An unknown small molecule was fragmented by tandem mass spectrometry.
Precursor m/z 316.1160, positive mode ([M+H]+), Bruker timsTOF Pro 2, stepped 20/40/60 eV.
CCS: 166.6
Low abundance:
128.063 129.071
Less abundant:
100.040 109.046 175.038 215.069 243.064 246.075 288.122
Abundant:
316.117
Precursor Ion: C15H17F3NO3+
Formula: C15H16F3NO3
Rdbe: 7
Smiles: O=C(N1CC(O)C1)C1(Cc2ccc(OC(F)(F)F)cc2)CC1
